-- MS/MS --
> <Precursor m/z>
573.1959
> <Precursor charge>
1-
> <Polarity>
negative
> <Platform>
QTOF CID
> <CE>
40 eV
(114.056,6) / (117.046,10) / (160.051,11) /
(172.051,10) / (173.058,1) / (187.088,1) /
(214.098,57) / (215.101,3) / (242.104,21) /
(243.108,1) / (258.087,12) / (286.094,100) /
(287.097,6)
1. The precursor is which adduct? [2M-H]-
2. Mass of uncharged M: 287.1018
3. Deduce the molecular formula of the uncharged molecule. C13H13N5O3
4. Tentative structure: O=C(O)C1CCN(C(=O)c2ccc(-n3cnnn3)cc2)C1
